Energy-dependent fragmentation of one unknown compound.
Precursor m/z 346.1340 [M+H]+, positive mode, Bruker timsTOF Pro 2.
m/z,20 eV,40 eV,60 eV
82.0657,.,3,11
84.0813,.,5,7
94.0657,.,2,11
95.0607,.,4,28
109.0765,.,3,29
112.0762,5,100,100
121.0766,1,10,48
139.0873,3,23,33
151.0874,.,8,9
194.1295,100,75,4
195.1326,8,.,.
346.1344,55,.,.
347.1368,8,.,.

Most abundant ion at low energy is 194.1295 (C10H16N3O+); at high energy it is 112.0762 (C6H10NO+).
Question: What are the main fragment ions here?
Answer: 194.1295 C10H16N3O+; 139.0873 C7H11N2O+; 121.0766 C7H9N2+; 112.0762 C6H10NO+; 109.0765 C6H9N2+; 95.0607 C5H7N2+; 94.0657 C6H8N+; 82.0657 C5H8N+
Question: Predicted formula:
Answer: C16H19N5O2S
Question: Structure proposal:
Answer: Cc1cnn(CC2CN(Cc3nc(-c4cccs4)no3)CCO2)c1
Question: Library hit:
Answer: 2-[(4-methyl-1H-pyrazol-1-yl)methyl]-4-{[3-(thiophen-2-yl)-1,2,4-oxadiazol-5-yl]methyl}morpholine
